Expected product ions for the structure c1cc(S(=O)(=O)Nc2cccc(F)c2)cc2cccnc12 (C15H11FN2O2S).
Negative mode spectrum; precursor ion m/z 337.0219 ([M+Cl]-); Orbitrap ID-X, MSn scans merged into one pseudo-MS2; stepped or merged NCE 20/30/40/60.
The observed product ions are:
30-100%:
109.0332, 110.0411 [C6H5FN-], 235.0676, 237.0834, 301.0454 [C15H10FN2O2S-]
5-30%:
89.0271 [C6H3N-], 118.9929, 143.0615, 144.0453, 162.9830, 215.0616, 217.0772
0-5%:
44.9981, 75.0032, 116.0508
